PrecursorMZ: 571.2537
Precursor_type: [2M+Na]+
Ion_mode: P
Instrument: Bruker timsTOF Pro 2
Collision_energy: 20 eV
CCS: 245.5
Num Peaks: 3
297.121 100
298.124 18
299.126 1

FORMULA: C15H18N2O3
PRECURSOR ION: C30H36N4NaO6+
FRAGMENTS: 297.121 C15H18N2NaO3+
RDBE: 8
